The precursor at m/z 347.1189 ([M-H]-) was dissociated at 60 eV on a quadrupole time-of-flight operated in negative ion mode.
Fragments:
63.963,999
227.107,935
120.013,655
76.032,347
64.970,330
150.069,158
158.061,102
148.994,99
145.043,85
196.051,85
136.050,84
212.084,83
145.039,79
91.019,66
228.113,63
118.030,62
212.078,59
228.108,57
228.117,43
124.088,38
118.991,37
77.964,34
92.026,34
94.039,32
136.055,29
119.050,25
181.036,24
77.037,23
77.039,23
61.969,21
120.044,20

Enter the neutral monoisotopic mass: 348.1256
Formula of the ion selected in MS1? C16H19N4O3S-
What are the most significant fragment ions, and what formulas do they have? 212.084 C12H10N3O-; 150.069 C7H8N3O-; 136.050 C6H6N3O-; 124.088 C6H10N3-; 120.013 C3H6NO2S-; 118.030 C7H4NO-; 76.032 C6H4-; 63.963 O2S-
What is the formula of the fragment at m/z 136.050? C6H6N3O-
How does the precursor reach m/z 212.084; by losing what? C4H9NO2S
Elemental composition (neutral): C16H20N4O3S
Calc. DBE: 9
Functional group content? amide, sulfonamide, benzene ring, pyrazole
Best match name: 3-(cyclopropylsulfamoyl)-N-(1,3,4-trimethyl-1H-pyrazol-5-yl)benzamide
Give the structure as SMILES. N(C(=O)c1cccc(S(=O)(=O)NC2CC2)c1)c1c(C)c(C)nn1C
